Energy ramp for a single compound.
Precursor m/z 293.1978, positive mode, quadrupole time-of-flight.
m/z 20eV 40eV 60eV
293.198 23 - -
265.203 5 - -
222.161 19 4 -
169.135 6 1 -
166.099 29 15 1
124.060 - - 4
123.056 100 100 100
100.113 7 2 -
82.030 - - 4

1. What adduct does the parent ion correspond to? [M+H]+
2. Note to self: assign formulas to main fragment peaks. 222.161 C12H20N3O+, 166.099 C8H12N3O+, 123.056 C6H7N2O+
3. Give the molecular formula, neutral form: C15H24N4O2
4. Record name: 4-(1,3-dimethyl-1H-pyrazole-4-carbonyl)-3-methyl-1-(2-methylpropyl)piperazin-2-one
5. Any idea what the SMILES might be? Cc1nn(C)cc1C(=O)N1CCN(CC(C)C)C(=O)C1C
